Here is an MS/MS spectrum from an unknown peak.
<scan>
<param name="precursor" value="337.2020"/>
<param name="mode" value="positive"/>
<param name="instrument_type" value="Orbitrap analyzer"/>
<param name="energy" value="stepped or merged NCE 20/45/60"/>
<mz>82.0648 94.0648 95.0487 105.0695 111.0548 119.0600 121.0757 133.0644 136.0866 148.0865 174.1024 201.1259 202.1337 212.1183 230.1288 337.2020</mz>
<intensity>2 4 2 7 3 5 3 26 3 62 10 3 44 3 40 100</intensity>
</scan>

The [M+H]+ assignment implies a neutral mass of 337.2020 - 1.0073 = 336.1947 Da.
Formula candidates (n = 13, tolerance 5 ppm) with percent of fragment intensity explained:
C10H22F2N10O +0.3 ppm, 53%
C20H24N4O -0.9 ppm, 100%
C19H28O5 +3.1 ppm, 57%
C13H21FN10 +3.7 ppm, 67%
C17H25FN4O2 -4.3 ppm, 100%
Parsimony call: C20H24N4O (-0.9 ppm, RDBE 11) beats C17H25FN4O2, which covers the fragments equally but needs more heteroatom kinds.
Top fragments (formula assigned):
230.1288 C13H16N3O+, loss of C7H9N
202.1337 C12H16N3+, loss of C8H9NO
174.1024 C10H12N3+, loss of C10H13NO
148.0865 C8H10N3+, loss of C12H15NO
133.0644 C9H9O+, loss of C11H16N4
121.0757 C7H9N2+, loss of C13H16N2O
119.0600 C7H7N2+, loss of C13H18N2O
94.0648 C6H8N+, loss of C14H17N3O
Everything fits Cc1cccc(NC(=O)C2CCN(c3ccc(C4CC4)nn3)CC2)c1, a C20H24N4O molecule.
